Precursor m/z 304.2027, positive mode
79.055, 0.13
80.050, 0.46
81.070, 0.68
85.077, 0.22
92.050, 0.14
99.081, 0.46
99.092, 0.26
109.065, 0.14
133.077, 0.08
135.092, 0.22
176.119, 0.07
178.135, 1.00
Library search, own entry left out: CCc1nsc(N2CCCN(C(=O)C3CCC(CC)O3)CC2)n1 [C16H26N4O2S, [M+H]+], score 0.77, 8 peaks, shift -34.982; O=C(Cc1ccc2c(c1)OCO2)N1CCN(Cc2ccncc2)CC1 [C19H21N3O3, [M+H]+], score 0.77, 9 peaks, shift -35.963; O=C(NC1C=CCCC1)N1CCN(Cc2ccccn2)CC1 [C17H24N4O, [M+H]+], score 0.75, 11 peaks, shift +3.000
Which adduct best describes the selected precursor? [M+H]+
Formulas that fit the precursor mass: C17H25N3O2 (+2.5 ppm), C15H30NO3P (-3.0 ppm), C12H25F4N3O (+6.8 ppm), C14H29N3O2S (-8.7 ppm); 10 CHNOPSFCl formulas within 10 ppm
What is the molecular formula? C17H25N3O2
Looking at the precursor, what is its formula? C17H26N3O2+
Interpreted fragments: 178.135 C10H16N3+, 99.092 C5H11N2+, 99.081 C6H11O+, 81.070 C6H9+, 80.050 C5H6N+
SMILES: O=C(N1CCN(Cc2ccncc2)CC1)C1(O)CCCCC1
MS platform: Bruker timsTOF Pro 2
Which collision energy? 40 eV
CCS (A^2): 179.3
